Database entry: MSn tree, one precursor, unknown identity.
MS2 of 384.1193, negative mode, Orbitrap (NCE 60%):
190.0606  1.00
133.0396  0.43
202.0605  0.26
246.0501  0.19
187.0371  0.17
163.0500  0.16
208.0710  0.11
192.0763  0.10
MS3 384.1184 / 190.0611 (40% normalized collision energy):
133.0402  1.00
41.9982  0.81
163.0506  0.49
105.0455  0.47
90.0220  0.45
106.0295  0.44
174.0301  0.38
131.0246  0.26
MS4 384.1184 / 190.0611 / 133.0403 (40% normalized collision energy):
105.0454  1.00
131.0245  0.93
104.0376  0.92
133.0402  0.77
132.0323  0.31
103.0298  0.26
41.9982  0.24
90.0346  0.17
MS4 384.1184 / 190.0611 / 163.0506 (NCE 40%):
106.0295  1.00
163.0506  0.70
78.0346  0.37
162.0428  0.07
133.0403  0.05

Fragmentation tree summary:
C19H18N3O6-, minus C10H10O4 gives C9H8N3O2-, minus C2H3NO gives C7H5N2O-
C19H18N3O6-, minus C10H10O4 gives C9H8N3O2-, minus CHN gives C8H7N2O2-
1. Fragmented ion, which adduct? [M-H]-
2. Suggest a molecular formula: C19H19N3O6
3. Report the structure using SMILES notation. COc1cccc(C2C3=C(COC3=O)Nc3c2c(=O)n(C)c(=O)n3C)c1OC
